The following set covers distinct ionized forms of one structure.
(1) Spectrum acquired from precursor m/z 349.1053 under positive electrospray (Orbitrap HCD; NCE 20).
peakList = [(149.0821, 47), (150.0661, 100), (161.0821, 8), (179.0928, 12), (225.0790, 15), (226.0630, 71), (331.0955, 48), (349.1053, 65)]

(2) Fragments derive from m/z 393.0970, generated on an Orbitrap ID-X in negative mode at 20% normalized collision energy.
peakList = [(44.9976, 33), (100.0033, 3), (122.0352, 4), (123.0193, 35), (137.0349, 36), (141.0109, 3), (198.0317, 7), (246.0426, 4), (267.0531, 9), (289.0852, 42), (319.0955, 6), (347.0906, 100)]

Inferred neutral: 348.0980 from 349.1053 as [M+H]+, 348.0988 from 393.0970 as [M+HCOO]-
1. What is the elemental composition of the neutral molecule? C16H17ClN4O3
2. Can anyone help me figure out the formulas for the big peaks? from the [M+HCOO]- precursor, 347.0906 C16H16ClN4O3-; 319.0955 C15H16ClN4O2-; 141.0109 C7H6ClO-
3. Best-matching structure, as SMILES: Cc1cc(OCC(=O)NCCNC(=O)c2cnccn2)ccc1Cl
